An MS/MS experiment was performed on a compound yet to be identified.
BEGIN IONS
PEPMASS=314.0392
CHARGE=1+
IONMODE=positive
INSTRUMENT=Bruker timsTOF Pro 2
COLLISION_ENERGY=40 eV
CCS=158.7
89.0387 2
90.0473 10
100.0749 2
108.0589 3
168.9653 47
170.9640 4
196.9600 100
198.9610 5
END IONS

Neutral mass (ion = [M+H]+): 314.0392 - 1.0073 = 313.0319 Da.
The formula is C13H16BrNO3 (+1.8 ppm, RDBE 6).
Main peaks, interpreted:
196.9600 C8H6BrO+, loss of C5H11NO2
168.9653 C7H6Br+, loss of C6H11NO3
90.0473 C7H6+, loss of C6H11BrNO3
Candidate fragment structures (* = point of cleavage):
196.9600 *C(=O)c1cc(C)ccc1Br
168.9653 *c1cc(C)ccc1Br
90.0473 *c1ccc(C)cc1*
Identified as (3R,5S)-1-(2-bromo-5-methylbenzoyl)-5-(hydroxymethyl)pyrrolidin-3-ol (C13H16BrNO3); SMILES: Cc1ccc(Br)c(C(=O)N2CC(O)CC2CO)c1
